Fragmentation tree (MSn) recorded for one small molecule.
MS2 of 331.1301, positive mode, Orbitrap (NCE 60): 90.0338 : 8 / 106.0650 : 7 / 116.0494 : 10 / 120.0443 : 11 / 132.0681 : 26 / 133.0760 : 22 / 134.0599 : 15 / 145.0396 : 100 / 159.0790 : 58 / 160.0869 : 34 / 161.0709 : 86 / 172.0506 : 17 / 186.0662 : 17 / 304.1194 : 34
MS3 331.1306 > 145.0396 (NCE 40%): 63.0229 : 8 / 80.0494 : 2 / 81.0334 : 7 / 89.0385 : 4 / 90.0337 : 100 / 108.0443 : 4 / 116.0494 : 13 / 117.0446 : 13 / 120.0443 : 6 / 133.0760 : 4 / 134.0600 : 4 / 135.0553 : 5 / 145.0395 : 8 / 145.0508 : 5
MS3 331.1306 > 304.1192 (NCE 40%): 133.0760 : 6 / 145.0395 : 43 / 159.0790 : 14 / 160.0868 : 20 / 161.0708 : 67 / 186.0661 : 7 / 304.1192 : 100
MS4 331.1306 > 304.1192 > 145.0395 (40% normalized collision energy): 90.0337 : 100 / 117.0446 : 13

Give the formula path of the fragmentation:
C18H15N6O+ -(CHN)-> C17H14N5O+
{"adduct": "[M+H]+", "formula": "C18H14N6O", "smiles": "O=C(Nc1ccc(-n2ccnc2)cc1)c1ccc(-n2cnnc2)cc1"}
